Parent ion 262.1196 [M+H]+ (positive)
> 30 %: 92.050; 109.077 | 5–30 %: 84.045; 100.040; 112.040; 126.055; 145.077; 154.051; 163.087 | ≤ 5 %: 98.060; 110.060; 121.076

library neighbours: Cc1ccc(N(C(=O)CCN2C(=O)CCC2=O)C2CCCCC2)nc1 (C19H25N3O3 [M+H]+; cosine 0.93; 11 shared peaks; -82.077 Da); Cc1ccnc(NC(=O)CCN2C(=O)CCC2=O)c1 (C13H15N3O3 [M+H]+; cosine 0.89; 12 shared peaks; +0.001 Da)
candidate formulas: C11H20NO4P (-2.6 ppm), C13H15N3O3 (+3.8 ppm), C11H12FN7 (-5.7 ppm), C13H15F4N (-6.7 ppm); 15 CHNOPSFCl formulas within 10 ppm
formula: C13H15N3O3
fragments: 145.077 C9H9N2+, 126.055 C6H8NO2+, 112.040 C5H6NO2+, 109.077 C6H9N2+, 92.050 C6H6N+
rdbe: 8
groups: amide, imide, pyridine
smiles: N1(CCC(=O)Nc2cccc(C)n2)C(=O)CCC1=O
name: 3-(2,5-dioxopyrrolidin-1-yl)-N-(6-methylpyridin-2-yl)propanamide
instrument: Bruker timsTOF Pro 2
collision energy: 40 eV
